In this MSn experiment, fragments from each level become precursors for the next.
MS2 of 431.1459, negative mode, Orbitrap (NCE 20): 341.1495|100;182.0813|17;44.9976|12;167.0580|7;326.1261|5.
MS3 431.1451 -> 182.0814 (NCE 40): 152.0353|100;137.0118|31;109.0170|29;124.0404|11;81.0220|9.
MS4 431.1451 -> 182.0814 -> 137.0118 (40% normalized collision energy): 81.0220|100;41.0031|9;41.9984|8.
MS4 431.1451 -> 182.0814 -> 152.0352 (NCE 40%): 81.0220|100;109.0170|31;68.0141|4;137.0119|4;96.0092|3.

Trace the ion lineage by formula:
C21H23N2O8- -(C12H11NO5)-> C9H12NO3- -(C3H9)-> C6H3NO3-
C21H23N2O8- -(C12H11NO5)-> C9H12NO3- -(C2H6)-> C7H6NO3-
Ionization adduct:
[M+HCOO]-
What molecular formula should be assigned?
C20H22N2O6
Q: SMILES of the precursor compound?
COc1cc(N2CC(CNC(=O)c3ccccc3)OC2=O)cc(OC)c1OC
